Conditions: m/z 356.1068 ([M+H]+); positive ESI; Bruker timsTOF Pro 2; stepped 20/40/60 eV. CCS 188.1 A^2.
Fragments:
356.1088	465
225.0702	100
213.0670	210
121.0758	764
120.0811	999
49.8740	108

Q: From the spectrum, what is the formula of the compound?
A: C18H17N3O3S
Q: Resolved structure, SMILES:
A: N#Cc1ccc(CC(=O)Nc2cccc(N3CCCS3(=O)=O)c2)cc1
